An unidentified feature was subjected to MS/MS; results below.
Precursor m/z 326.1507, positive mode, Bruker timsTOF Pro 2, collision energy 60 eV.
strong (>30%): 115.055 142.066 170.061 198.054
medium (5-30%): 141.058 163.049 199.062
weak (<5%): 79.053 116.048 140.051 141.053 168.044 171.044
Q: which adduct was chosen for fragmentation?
[M+H]+
What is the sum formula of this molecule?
C18H19N3O3
Anyone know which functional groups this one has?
amide; benzene ring; pyridine; pyrrolidine
Best-matching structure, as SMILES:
NC(=O)CC1CCN(C(=O)c2ncccc2Oc2ccccc2)C1
